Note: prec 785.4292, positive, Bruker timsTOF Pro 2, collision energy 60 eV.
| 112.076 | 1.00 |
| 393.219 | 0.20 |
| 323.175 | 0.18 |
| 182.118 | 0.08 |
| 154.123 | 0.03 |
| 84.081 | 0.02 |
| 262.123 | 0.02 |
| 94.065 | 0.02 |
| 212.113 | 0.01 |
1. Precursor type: [2M+H]+
2. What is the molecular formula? C24H28N2O3
3. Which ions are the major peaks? 393.219 C24H29N2O3+; 323.175 C20H23N2O2+; 112.076 C6H10NO+
4. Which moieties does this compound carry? amide, benzene ring, piperidine
5. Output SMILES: CC(C)C(=O)N1CCC(C(=O)Nc2cccc(-c3ccc4c(c3)CCO4)c2)CC1
